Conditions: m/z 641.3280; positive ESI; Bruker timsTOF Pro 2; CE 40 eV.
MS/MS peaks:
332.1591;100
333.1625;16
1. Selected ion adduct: [2M+Na]+
2. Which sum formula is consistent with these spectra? C15H23N3O4
